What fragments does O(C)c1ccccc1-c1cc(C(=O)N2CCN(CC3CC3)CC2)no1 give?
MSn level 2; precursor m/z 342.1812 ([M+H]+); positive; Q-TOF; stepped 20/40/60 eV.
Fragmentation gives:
DOMINANT: m/z 342.182 [C19H24N3O3+]
INTERMEDIATE: m/z 288.135 [C15H18N3O3+]; 256.098 [C15H14NO3+]; 245.093 [C13H13N2O3+]; 202.051 [C11H8NO3+]; 201.068 [C11H9N2O2+]; 135.045; 113.072 [C5H9N2O+]
MINOR: m/z 300.136 [C16H18N3O3+]; 299.140 [C17H19N2O3+]; 271.108 [C15H15N2O3+]
CCS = 190.6
